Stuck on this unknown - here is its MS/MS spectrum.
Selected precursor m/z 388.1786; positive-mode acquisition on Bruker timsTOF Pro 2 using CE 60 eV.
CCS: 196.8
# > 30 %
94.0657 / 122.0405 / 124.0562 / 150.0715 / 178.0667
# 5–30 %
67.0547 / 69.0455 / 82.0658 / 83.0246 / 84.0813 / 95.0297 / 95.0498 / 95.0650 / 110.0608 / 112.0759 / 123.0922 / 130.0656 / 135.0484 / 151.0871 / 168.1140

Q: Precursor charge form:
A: [M+H]+
Q: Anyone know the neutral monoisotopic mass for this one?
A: 387.1707
Q: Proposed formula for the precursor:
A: C19H23FN5O3+
Q: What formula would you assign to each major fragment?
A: 150.0715 C9H9FN+, 124.0562 C7H7FN+, 122.0405 C7H5FN+
Q: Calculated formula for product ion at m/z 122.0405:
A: C7H5FN+
Q: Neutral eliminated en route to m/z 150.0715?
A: C10H14N4O3
Q: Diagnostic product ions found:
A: 84.0813 = tetrahydropyridinium (piperidine type)
Q: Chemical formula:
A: C19H22FN5O3
Q: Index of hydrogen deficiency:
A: 11
Q: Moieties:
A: lactam; urea; benzene ring; piperidine; aryl fluoride
Q: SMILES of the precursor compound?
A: Cc1noc(C2CCN(C(=O)NC3CCN(c4ccccc4F)C3=O)CC2)n1
Q: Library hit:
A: N-[1-(2-fluorophenyl)-2-oxopyrrolidin-3-yl]-4-(3-methyl-1,2,4-oxadiazol-5-yl)piperidine-1-carboxamide
